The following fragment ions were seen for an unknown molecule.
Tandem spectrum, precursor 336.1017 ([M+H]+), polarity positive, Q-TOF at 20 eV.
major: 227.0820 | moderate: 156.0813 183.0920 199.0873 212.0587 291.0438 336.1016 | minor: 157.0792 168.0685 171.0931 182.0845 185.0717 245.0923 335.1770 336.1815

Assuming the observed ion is [M+H]+, M is 336.1017 - 1.0073 = 335.0944 Da.
Formula: C15H17N3O4S, +1.3 ppm, RDBE 9 (one of 75 candidates at 10 ppm).
Reading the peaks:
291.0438 C13H11N2O4S+, loss of dimethylamine or ethylamine (C2H7N)
227.0820 C13H11N2O2+, loss of C2H7NO2S
212.0587 C12H8N2O2+, loss of C3H10NO2S
199.0873 C12H11N2O+, loss of C3H7NO3S
183.0920 C12H11N2+, loss of C3H7NO4S
Fragment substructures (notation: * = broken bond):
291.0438 *S(=O)(=O)c1ccc2c(c1)N(C(=O)c1cc(C)on1)CC2
227.0820 *c1ccc2c(c1)N(C(=O)c1cc(C)on1)CC2
212.0587 *c1ccc2c(c1)N(C(=O)c1cc(*)on1)CC2
Output: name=N-ethyl-1-(5-methyl-1,2-oxazole-3-carbonyl)-2,3-dihydro-1H-indole-6-sulfonamide; formula=C15H17N3O4S; smiles=CCNS(=O)(=O)c1ccc2c(c1)N(C(=O)c1cc(C)on1)CC2
